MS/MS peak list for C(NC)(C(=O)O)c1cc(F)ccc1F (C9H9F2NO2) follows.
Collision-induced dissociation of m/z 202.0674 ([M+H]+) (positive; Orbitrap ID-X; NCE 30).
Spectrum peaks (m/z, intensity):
m/z,abundance
171.0249,6
156.0614,100
151.0186,3
143.0299,34
115.0350,14
